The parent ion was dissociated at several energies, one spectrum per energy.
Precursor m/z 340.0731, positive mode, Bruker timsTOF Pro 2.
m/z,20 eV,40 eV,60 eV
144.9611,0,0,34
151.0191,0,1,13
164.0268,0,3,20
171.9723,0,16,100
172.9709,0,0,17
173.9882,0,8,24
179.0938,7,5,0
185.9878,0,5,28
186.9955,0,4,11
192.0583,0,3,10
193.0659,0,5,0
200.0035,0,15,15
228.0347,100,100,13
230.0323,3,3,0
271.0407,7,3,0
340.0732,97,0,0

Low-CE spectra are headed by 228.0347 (C11H12Cl2N+); high-CE spectra are headed by 171.9723 (C7H4Cl2N+).
In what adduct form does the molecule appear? [M+H]+. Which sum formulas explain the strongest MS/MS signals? 228.0347 C11H12Cl2N+; 200.0035 C9H8Cl2N+; 185.9878 C8H6Cl2N+; 173.9882 C7H6Cl2N+; 171.9723 C7H4Cl2N+; 164.0268 C9H7ClN+; 144.9611 C6H3Cl2+. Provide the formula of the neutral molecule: C14H15Cl2N5O. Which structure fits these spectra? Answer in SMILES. O=C(NC1CCCN(c2ccc(Cl)cc2Cl)C1)c1nc[nH]n1.
